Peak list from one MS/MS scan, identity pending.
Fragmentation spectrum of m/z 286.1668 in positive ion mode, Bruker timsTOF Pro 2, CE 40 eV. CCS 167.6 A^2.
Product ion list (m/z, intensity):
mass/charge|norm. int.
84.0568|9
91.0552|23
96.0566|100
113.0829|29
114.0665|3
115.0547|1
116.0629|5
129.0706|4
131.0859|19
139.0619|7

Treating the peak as [M+H]+ leaves a neutral of 286.1668 - 1.0073 = 285.1595 Da.
15 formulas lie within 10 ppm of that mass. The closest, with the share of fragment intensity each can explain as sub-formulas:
C15H19N5O +2.0 ppm, 31%
C12H20FN5O2 -2.0 ppm, 29%
C13H24N3O2P -3.8 ppm, 25%
C12H23N5OS -9.8 ppm, 29%
Highest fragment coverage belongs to C15H19N5O, which deviates by +2.0 ppm and has RDBE 9.
Observed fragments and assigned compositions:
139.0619 C5H7N4O+, loss of C10H13N
131.0859 C10H11+, loss of C5H9N5O
129.0706 C10H9+, loss of C5H11N5O
116.0629 C9H8+, loss of C6H12N5O
113.0829 C4H9N4+, loss of C11H11NO
96.0566 C4H6N3+, loss of C11H14N2O
91.0552 C7H7+, loss of C8H13N5O; benzyl/tropylium
84.0568 C3H6N3+, loss of C12H14N2O
Cleavage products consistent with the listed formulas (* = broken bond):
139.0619 *C(=O)NCc1nc(C)n[nH]1
131.0859 *CC1CC1c1ccccc1
129.0706 *CC1CC1c1ccccc1
116.0629 *C1CC1c1ccccc1
Hence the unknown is Cc1n[nH]c(CNC(=O)NCC2CC2c2ccccc2)n1, corresponding to C15H19N5O.
